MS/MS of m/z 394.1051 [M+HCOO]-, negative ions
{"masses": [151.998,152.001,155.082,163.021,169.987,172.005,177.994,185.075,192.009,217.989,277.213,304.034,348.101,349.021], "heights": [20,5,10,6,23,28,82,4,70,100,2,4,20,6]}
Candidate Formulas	C14H18F3N3O2S (-0.8 ppm), C18H20ClNO4 (-3.4 ppm), C16H19N3O4S (-7.8 ppm), C16H16F5NO2 (-9.2 ppm); 85 CHNOPSFCl formulas within 10 ppm
Formula	C14H18F3N3O2S
Precursor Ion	C15H19F3N3O4S-
Fragments	348.101 C14H17F3N3O2S-, 217.989 C8H3F3NOS-, 185.075 C8H13N2OS-, 177.994 C6H3F3NS-, 169.987 C7H2F2NS-, 155.082 C7H11N2O2-, 151.998 C7H3FNS-
Neutral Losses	CH2O2 (formic acid from the adduct) to 348.101
Smiles	CCNC(=O)CN(CC)C(=O)CSc1ccc(C(F)(F)F)cn1
Instrument	Bruker timsTOF Pro 2
Collision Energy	stepped 20/40/60 eV
Ccs	186.5
